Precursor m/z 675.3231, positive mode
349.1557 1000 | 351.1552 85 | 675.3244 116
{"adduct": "[2M+Na]+", "formula": "C16H26N2O3S", "fragments": "349.1557 C16H26N2NaO3S+", "instrument": "Bruker timsTOF Pro 2", "collision_energy": "20 eV", "ccs": "256.0"}
